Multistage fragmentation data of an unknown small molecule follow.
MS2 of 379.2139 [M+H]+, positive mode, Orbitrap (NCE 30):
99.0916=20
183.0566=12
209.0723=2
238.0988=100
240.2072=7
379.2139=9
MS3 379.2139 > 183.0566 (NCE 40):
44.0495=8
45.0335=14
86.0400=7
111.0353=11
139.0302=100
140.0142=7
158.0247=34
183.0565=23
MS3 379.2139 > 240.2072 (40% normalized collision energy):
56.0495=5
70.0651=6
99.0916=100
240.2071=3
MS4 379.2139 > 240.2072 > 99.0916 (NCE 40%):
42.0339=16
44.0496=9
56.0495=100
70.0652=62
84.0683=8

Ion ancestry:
C19H28FN4O3+ -(C11H20N2O)-> C8H8FN2O2+
C19H28FN4O3+ -(C6H2FNO2)-> C13H26N3O+ -(C8H15NO)-> C5H11N2+
Q: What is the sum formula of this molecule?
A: C19H27FN4O3
Q: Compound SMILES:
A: CC1CCC(NC(=O)CN2CCN(C(=O)c3cc(F)c[nH]c3=O)CC2)CC1
